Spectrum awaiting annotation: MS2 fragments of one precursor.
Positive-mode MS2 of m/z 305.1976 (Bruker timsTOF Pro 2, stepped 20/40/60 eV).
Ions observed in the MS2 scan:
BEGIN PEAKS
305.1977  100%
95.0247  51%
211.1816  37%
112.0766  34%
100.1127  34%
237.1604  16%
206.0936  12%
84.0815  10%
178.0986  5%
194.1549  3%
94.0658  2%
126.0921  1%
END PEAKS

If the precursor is [M+H]+, then M = 305.1976 - 1.0073 = 304.1903 Da.
With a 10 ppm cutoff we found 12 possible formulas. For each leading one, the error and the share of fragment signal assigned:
C16H24N4O2 +1.3 ppm, 100%
C11H25ClN8 +4.1 ppm, 83%
C9H21FN10O +6.4 ppm, 97%
Tie-break: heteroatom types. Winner C16H24N4O2 (+1.3 ppm, RDBE 7); runner-up C9H21FN10O needs more element kinds.
Fragment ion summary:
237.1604 C13H21N2O2+, loss of C3H4N2
211.1816 C12H23N2O+, loss of C4H2N2O
206.0936 C10H12N3O2+, loss of C6H13N
178.0986 C9H12N3O+, loss of C7H13NO
112.0766 C6H10NO+, loss of C10H15N3O
100.1127 C6H14N+, loss of C10H11N3O2
95.0247 C4H3N2O+, loss of C12H22N2O
84.0815 C5H10N+, loss of C11H15N3O2; tetrahydropyridinium (piperidine type)
For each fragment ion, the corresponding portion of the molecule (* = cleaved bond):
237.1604 *C(=O)N1CCC(C(=O)N2CCC(C)CC2)CC1
211.1816 *N1CCC(C(=O)N2CCC(C)CC2)CC1
206.0936 *C(=O)C1CCN(C(=O)c2cn[nH]c2)CC1
178.0986 *C1CCN(C(=O)c2cn[nH]c2)CC1
Identified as CC1CCN(C(=O)C2CCN(C(=O)c3cn[nH]c3)CC2)CC1 (molecular formula C16H24N4O2).
